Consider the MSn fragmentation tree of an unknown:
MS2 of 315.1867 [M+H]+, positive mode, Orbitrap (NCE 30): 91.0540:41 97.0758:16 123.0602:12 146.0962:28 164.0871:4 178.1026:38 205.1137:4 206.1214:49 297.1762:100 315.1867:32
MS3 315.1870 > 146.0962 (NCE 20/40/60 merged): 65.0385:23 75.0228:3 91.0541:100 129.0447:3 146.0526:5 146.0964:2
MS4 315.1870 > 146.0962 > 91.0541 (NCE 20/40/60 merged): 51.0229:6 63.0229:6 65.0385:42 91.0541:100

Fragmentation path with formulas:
C19H24FN2O+ -(C9H12FNO)-> C10H12N+ -(C3H5N)-> C7H7+
Question: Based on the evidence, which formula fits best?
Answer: C19H23FN2O
Question: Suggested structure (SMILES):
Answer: OC(CN1CCN(Cc2ccccc2)CC1)c1ccc(F)cc1
Question: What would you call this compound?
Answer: 2-(4-benzyl-1-piperazinyl)-1-(4-fluorophenyl)ethanol
